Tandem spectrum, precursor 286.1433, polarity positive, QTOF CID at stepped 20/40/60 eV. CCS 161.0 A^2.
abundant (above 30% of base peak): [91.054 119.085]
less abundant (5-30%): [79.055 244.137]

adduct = [M+H-CH3OH]+
formula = C18H23NO4
fragments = 119.085 C9H11+, 91.054 C7H7+, 79.055 C6H7+
smiles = COC(=O)CC1CCCN1C(=O)C1(c2ccccc2)CC(O)C1
name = methyl 2-{1-[(1s,3s)-3-hydroxy-1-phenylcyclobutanecarbonyl]pyrrolidin-2-yl}acetate
